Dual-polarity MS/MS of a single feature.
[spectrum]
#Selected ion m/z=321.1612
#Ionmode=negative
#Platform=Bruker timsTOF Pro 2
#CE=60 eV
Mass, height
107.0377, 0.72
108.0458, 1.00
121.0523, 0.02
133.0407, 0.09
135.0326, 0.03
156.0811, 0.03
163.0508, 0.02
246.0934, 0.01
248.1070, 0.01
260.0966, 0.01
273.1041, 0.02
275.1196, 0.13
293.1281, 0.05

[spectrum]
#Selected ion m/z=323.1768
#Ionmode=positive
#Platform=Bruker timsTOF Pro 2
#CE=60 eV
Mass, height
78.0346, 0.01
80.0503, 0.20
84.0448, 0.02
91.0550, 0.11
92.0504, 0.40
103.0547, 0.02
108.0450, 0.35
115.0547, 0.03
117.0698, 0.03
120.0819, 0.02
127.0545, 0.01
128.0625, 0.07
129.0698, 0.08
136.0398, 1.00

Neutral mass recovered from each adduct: 322.1685 from 321.1612 as [M-H]-; 322.1695 from 323.1768 as [M+H]+.
Neutral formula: C20H22N2O2. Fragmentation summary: from the [M+H]+ precursor, 136.0398 C7H6NO2+; 108.0450 C6H6NO+; 92.0504 C6H6N+; 91.0550 C7H7+; 80.0503 C5H6N+. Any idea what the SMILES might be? Cc1cncc(C(=O)N2CC(c3ccccc3)C3(CCC3)C2)c1O.
